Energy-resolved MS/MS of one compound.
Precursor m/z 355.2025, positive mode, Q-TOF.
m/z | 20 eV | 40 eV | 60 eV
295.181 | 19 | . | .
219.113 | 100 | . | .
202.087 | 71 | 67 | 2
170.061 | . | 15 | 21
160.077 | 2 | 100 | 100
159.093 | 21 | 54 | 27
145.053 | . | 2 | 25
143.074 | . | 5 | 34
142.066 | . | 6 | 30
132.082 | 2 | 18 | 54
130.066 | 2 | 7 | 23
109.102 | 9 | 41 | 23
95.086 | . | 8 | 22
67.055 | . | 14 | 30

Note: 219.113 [C12H15N2O2+] is the top peak at low CE, replaced by 160.077 [C10H10NO+] once the energy is high.
ADDUCT: [M+H]+
FRAGMENTS: 295.181 C19H23N2O+; 219.113 C12H15N2O2+; 202.087 C12H12NO2+; 170.061 C11H8NO+; 160.077 C10H10NO+; 159.093 C10H11N2+; 143.074 C10H9N+; 142.066 C10H8N+
FORMULA: C21H26N2O3
SMILES: COC(=O)C(Cc1c[nH]c2ccccc12)NC(=O)CC1CC2CCC1C2
